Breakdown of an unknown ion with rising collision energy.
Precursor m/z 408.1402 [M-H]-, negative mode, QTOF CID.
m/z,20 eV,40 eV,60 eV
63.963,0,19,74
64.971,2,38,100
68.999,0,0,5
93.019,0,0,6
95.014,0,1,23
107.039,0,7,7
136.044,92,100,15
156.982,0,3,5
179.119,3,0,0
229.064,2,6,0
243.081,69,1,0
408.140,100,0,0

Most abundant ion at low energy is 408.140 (C19H23FN3O4S-); at high energy it is 64.971 (HO2S-).
Question: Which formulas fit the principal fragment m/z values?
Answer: 243.081 C10H15N2O3S-, 136.044 C4H10NO2S-, 64.971 HO2S-, 63.963 O2S-
Question: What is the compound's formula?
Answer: C19H24FN3O4S
Question: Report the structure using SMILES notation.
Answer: CCN(CC)S(=O)(=O)c1ccc(=O)n(CC(=O)NCCc2ccc(F)cc2)c1
Question: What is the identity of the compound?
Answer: 2-[5-(diethylsulfamoyl)-2-oxo-1,2-dihydropyridin-1-yl]-N-[2-(4-fluorophenyl)ethyl]acetamide
